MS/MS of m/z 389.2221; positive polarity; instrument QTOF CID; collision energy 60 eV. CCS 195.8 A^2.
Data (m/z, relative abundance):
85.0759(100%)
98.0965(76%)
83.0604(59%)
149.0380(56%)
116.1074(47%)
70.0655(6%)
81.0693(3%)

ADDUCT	[M+H]+
FORMULA	C17H32N4O4S
SMILES	CC1CN(S(=O)(=O)N2CCN(C(=O)NC3CCCCC3)CC2)CC(C)O1
